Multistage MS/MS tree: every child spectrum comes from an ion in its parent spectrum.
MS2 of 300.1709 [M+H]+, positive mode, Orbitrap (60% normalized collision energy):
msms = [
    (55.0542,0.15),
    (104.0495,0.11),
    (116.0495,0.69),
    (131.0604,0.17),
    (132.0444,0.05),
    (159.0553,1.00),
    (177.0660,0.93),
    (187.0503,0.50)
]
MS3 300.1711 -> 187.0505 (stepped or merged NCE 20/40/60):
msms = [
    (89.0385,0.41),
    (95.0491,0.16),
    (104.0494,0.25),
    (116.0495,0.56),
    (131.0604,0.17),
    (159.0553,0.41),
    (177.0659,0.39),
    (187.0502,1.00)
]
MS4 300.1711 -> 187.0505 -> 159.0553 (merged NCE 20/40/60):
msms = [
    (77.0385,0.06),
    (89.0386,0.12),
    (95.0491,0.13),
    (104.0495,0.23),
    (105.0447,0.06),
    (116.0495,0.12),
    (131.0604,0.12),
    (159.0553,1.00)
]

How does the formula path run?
C17H22N3O2+ -(C7H15N)-> C10H7N2O2+ -(CO)-> C9H7N2O+
- What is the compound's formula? C17H21N3O2
- Write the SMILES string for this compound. CC1CCCN(C(=O)c2cccc(-n3cc[nH]c3=O)c2)CC1
